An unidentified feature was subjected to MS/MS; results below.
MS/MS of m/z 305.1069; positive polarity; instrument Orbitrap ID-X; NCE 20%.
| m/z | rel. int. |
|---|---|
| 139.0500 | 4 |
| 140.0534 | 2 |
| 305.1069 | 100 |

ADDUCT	[M+H]+
FRAGMENTS	139.0500 C6H7N2O2+
FORMULA	C14H16N4O2S
RDBE	9
SMILES	O=C(NC1CC1)C1CN(c2nc3cnccc3s2)CCO1
